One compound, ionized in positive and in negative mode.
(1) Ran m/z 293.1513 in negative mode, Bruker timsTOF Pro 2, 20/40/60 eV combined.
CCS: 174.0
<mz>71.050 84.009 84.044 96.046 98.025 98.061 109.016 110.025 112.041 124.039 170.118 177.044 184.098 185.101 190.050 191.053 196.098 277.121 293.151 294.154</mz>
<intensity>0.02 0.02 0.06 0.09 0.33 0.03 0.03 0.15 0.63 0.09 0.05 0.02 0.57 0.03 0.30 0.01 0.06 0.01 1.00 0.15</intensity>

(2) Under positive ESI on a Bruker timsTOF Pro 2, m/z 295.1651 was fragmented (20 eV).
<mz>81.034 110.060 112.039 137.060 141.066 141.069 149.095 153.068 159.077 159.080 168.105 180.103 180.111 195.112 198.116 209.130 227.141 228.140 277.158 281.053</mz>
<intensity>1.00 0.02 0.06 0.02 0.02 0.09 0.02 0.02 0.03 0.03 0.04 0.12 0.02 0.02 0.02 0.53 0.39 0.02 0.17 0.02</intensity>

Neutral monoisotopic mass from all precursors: 294.1586 from 293.1513 as [M-H]-, 294.1578 from 295.1651 as [M+H]+.
{"formula": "C15H22N2O4", "fragments": "from the [M+H]+ precursor, 277.158 C15H21N2O3+; 227.141 C11H19N2O3+; 209.130 C11H17N2O2+; 180.103 C10H14NO2+; 81.034 C5H5O+", "name": "1-[(furan-2-yl)methyl]-N-(2-hydroxy-2-methylbutyl)-5-oxopyrrolidine-3-carboxamide", "smiles": "CCC(C)(O)CNC(=O)C1CC(=O)N(Cc2ccco2)C1"}
